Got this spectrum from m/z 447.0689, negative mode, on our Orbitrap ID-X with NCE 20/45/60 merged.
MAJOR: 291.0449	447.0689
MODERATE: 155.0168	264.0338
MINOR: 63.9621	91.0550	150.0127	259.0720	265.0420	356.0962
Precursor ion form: [M-H]-
Monoisotopic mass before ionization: 448.0776
Proposed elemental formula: C21H16N6O2S2
What's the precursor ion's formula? C21H15N6O2S2-
Formula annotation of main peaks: 155.0168 C7H7O2S-; 150.0127 C6H4N3S-; 63.9621 O2S-
Q: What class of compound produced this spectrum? Benzene and substituted derivatives / Toluenes
Can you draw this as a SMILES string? Cc1ccc(S(=O)(=O)Nc2nc3ccccc3nc2Nc2ccc3nsnc3c2)cc1
